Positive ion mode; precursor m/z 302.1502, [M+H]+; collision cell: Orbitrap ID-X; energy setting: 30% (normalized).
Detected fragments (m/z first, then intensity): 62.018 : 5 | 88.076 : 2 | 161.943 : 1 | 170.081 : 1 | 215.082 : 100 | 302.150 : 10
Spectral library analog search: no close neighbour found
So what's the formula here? C16H19N3O3
